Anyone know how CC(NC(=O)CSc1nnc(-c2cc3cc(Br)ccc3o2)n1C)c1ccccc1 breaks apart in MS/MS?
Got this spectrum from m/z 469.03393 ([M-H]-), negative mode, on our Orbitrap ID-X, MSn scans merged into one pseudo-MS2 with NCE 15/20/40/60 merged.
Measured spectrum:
#m/z	Abundance
307.94837	100
192.04750	46
78.91838	42
275.97591	27
57.97521	24
55.02949	21
321.96431	14
41.99822	14
72.97501	11
291.97118	10
118.06574	7
194.94415	7
469.03189	6
146.06052	5
60.97501	5
